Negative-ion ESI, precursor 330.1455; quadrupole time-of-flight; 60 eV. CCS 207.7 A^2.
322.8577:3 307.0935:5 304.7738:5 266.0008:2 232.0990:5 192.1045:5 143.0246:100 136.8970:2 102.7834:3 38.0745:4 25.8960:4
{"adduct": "[M-H]-", "candidate_formulas": "C17H21N3O4 (-1.3 ppm), C17H27ClFNS (-2.7 ppm), C13H17N9O2 (+6.8 ppm); 45 CHNOPSFCl formulas within 10 ppm", "formula": "C17H21N3O4", "groups": "amide; methoxy; benzene ring; pyrazole", "smiles": "c1cc(OC)ccc1-c1cc(C(=O)NC2COCCC2OC)[nH]n1"}
